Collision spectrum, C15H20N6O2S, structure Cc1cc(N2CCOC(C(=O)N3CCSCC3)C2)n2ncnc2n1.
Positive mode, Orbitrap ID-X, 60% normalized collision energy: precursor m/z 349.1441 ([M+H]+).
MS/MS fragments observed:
MAJOR: 109.051 149.069 [C6H7N5+] 149.082 162.077 [C7H8N5+] 176.093 [C8H10N5+] 218.104 [C10H12N5O+] 349.144 [C15H21N6O2S+]
MODERATE: 87.026 [C4H7S+] 116.053 [C5H10NS+] 130.032 [C5H8NOS+] 134.071 135.066 [C6H7N4+] 175.062 [C8H7N4O+] 190.072 [C8H8N5O+] 190.109 [C9H12N5+] 200.093 [C10H10N5+]
